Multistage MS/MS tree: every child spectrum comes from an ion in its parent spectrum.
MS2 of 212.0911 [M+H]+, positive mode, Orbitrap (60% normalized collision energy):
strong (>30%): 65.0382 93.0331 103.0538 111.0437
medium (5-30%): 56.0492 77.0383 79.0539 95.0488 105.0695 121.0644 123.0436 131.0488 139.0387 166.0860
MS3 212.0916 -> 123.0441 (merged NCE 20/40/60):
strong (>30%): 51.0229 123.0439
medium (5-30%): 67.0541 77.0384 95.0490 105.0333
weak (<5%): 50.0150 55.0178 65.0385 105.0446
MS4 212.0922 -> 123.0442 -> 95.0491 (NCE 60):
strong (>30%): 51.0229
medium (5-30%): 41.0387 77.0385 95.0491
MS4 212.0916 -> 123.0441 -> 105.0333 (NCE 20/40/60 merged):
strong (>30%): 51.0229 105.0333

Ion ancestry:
C10H14NO4+ -(C3H7NO2)-> C7H7O2+ -(CO)-> C6H7O+
C10H14NO4+ -(C3H7NO2)-> C7H7O2+ -(H2O)-> C7H5O+
- Top-ranked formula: C10H13NO4
- Give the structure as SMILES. CC(N)(Cc1ccc(O)c(O)c1)C(=O)O
- What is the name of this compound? methyldopa
